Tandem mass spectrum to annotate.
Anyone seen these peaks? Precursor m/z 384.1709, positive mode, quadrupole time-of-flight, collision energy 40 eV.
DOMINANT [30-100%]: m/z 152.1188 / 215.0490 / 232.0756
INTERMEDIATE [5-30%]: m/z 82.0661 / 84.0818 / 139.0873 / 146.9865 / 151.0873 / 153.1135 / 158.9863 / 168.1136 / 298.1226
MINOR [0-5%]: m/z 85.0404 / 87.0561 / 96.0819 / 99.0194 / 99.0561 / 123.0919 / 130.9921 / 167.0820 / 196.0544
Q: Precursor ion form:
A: [M+H]+
Q: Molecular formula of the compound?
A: C16H25N5O4S
Q: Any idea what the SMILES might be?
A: CC1(C)COc2c(S(=O)(=O)N3CCCC(N4CCNC4=O)C3)cnn2C1
